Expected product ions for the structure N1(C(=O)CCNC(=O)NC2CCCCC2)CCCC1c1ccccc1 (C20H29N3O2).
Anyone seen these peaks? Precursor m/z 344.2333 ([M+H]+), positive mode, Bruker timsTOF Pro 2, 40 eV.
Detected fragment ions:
70.0656 0.02 <C4H8N+>
91.0544 0.07 <C7H7+>
100.1122 0.03 <C6H14N+>
115.0510 0.02 <C4H7N2O2+>
127.0505 0.02 <C5H7N2O2+>
129.0704 0.02 <C10H9+>
131.0858 1.00 <C10H11+>
148.1123 0.30 <C10H14N+>
190.1230 0.11 <C12H16NO+>
202.1231 0.23 <C13H16NO+>
219.1499 0.15 <C13H19N2O+>
245.1283 0.09 <C14H17N2O2+>
